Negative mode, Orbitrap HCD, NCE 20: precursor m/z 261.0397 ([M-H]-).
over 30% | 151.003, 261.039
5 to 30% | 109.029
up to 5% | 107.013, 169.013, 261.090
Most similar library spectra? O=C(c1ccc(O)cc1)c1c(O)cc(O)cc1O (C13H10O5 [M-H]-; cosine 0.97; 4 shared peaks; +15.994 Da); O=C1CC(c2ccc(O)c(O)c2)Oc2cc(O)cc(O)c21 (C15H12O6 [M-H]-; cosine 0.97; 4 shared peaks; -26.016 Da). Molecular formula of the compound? C13H10O6. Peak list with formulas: 151.003 C7H3O4-; 109.029 C6H5O2-. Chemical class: Benzenoids / Benzene and substituted derivatives. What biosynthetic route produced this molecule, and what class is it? Polyketides > Phloroglucinols. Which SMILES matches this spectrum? O=C(c1ccc(O)c(O)c1)c1c(O)cc(O)cc1O. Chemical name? Maclurin.
